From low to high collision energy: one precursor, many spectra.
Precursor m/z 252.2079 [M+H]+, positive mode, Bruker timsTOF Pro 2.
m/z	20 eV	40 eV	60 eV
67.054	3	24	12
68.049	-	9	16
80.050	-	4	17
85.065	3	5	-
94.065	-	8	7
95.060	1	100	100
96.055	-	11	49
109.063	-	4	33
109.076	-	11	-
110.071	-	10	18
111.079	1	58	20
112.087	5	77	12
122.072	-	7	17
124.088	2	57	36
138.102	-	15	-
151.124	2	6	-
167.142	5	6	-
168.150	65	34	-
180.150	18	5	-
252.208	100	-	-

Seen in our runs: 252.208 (C14H26N3O+) tops the low-energy scan, 95.060 (C5H7N2+) tops the high-energy scan.
formula: C14H25N3O
smiles: CCc1c(NC2CCOCC2)cnn1CC(C)C
